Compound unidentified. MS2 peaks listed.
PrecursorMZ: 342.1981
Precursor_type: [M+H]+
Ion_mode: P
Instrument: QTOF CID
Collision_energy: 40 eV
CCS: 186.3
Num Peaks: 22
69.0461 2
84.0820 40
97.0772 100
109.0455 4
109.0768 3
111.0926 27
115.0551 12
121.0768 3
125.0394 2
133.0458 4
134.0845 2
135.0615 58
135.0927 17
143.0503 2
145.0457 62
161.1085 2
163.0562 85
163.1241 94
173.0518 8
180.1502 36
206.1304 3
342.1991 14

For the [M+H]+ case the neutral comes to 342.1981 - 1.0073 = 341.1908 Da.
Considering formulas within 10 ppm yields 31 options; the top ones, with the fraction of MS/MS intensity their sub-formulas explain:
C20H24FN3O +1.4 ppm, 100%
C17H25F2N3O2 -1.9 ppm, 86%
C17H28FN3OS -8.5 ppm, 86%
Going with C20H24FN3O here - most fragments fit it, +1.4 ppm off, RDBE 10.
Main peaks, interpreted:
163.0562 C10H8FO+, loss of C10H17N3
145.0457 C10H6F+, loss of C10H19N3O
135.0615 C9H8F+, loss of C11H17N3O
133.0458 C9H6F+, loss of C11H19N3O
111.0926 C6H11N2+, loss of C14H14FNO
109.0455 C7H6F+, loss of C13H19N3O; fluorobenzyl
97.0772 C5H9N2+, loss of C15H16FNO
84.0820 C5H10N+, loss of C15H15FN2O; tetrahydropyridinium (piperidine type)
The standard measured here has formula C20H24FN3O and structure C1C(C(=O)N2CCCCC2c2nccn2CC)C1c1ccc(F)cc1.
